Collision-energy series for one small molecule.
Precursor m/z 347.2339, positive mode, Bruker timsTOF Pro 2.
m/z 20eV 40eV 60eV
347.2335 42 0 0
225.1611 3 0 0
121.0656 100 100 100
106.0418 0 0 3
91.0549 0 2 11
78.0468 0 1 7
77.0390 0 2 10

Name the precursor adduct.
[M+H]+
Which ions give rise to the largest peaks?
121.0656 C8H9O+, 91.0549 C7H7+
Molecular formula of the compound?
C20H30N2O3
Please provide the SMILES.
COc1ccc(CN2CCCN(C(=O)CC3CCCCO3)CC2)cc1
